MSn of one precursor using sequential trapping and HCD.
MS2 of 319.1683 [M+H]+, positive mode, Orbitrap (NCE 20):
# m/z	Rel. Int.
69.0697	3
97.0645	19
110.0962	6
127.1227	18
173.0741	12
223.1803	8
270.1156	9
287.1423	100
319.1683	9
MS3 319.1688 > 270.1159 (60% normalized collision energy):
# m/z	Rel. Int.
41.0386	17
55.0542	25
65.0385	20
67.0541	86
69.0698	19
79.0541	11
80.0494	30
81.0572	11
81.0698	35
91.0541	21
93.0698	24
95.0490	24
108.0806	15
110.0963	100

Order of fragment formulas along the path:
C14H27N2O4S+ -(CH7NO)-> C13H20NO3S+
Determine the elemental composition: C14H26N2O4S
Enter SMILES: COC1(CS(=O)(=O)N2CC3CCCC3(N)C2)CCOCC1
